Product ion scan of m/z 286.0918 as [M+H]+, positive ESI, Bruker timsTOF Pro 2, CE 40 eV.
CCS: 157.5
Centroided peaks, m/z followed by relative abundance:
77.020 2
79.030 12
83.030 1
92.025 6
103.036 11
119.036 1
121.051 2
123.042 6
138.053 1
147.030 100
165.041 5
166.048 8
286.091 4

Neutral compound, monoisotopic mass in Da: 285.0837. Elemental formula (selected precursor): C11H11F3N5O+. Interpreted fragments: 166.048 C6H7F3NO+; 147.030 C6H3N4O+; 123.042 C5H6F3+; 103.036 C5H5F2+. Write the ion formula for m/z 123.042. C5H6F3+. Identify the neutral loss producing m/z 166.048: C5H4N4. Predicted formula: C11H10F3N5O. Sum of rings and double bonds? 8. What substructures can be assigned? amide, pyrrolidine, pyrimidine, trifluoromethyl. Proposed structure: C1CN(C(=O)c2nc3ncccn3n2)CC1C(F)(F)F. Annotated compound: 1-{[1,2,4]triazolo[1,5-a]pyrimidine-2-carbonyl}-3-(trifluoromethyl)pyrrolidine.
